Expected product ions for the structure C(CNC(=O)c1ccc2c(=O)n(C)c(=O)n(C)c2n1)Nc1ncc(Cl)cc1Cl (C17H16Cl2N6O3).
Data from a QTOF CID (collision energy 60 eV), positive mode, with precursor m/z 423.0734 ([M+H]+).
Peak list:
105.045 (Intensität 21) (C6H5N2+);
106.029 (Intensität 19);
133.040 (Intensität 79);
145.957 (Intensität 4) (C5H2Cl2N+);
153.023 (Intensität 13);
154.031 (Intensität 4);
160.051 (Intensität 28) (C8H6N3O+);
161.988 (Intensität 4);
162.982 (Intensität 5) (C5H5Cl2N2+);
188.999 (Intensität 37) (C7H7Cl2N2+);
190.062 (Intensität 100) (C9H8N3O2+);
217.073 (Intensität 77);
261.100 (Intensität 7) (C12H13N4O3+)
